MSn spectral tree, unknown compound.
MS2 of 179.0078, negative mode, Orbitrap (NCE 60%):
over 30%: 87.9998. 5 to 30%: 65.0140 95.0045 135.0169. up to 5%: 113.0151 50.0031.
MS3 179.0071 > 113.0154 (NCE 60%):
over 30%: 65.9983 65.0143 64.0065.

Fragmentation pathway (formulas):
C5H2F3N2O2- -(CF2O)-> C4H2FN2O-
ADDUCT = [M-H]-
FORMULA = C5H3F3N2O2
SMILES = O=C(O)c1nc[nH]c1C(F)(F)F
